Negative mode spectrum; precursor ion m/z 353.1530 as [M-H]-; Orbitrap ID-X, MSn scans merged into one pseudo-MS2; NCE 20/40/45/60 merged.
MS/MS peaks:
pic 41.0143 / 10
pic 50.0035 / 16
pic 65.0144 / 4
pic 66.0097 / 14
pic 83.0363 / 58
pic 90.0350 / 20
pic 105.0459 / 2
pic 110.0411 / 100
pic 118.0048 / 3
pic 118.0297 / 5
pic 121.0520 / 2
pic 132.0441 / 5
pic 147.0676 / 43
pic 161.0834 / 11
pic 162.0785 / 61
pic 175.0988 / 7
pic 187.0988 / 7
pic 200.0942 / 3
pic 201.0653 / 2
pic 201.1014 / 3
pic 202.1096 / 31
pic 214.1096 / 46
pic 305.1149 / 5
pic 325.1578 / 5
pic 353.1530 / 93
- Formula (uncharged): C18H19FN6O
- Deduced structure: CCc1cc(NC2CCCN(c3ccccc3F)C2=O)n2ncnc2n1
